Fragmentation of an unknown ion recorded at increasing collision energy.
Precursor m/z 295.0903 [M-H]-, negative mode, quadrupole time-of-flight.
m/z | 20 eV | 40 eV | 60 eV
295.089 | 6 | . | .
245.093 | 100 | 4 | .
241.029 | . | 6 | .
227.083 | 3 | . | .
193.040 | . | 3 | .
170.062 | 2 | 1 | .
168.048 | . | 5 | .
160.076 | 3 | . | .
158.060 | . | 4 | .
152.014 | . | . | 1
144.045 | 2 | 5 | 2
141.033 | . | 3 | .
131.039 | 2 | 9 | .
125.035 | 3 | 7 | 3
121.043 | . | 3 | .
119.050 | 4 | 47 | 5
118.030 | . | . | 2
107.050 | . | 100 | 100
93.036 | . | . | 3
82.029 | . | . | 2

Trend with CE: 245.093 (C13H13N2O3-) dominant early, 107.050 (C7H7O-) dominant late.
1. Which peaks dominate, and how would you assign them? 245.093 C13H13N2O3-, 119.050 C8H7O-, 107.050 C7H7O-
2. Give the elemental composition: C14H14F2N2O3
3. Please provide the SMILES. Cc1cc(C(=O)NCCc2ccccc2OC(F)F)on1
